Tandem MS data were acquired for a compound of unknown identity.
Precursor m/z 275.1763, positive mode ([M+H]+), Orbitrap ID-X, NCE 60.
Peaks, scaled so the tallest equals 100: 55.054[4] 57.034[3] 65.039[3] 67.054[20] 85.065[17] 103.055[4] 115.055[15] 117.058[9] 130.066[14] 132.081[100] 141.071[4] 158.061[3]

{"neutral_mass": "274.1681", "precursor_ion": "C16H23N2O2+", "fragments": "132.081 C9H10N+; 130.066 C9H8N+; 115.055 C9H7+; 85.065 C5H9O+; 67.054 C5H7+", "formula": "C16H22N2O2", "rdbe": "7", "groups": "amide, methoxy, primary amine, benzene ring", "smiles": "C1(CC(=O)NC2Cc3ccccc3C2N)(OC)CCC1"}
